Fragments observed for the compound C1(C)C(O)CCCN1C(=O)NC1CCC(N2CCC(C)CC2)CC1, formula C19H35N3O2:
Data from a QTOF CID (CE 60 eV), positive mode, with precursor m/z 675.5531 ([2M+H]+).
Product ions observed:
{"data": [[98.0973,10.3,"C6H12N+"],[116.1082,17.8,"C6H14NO+"],[142.0861,5.7,"C7H12NO2+"],[223.1812,9.7,"C13H23N2O+"],[239.1761,100.0,"C13H23N2O2+"]]}
